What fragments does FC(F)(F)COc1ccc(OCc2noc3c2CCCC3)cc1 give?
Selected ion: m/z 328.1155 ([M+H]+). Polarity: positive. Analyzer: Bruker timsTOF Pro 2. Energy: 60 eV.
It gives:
m/z 77.040:1.00 79.055:0.76 80.052:0.55 81.071:0.26(C6H9+) 93.059:0.34 94.066:0.33 109.029:0.28 109.053:0.33.
CCS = 180.0
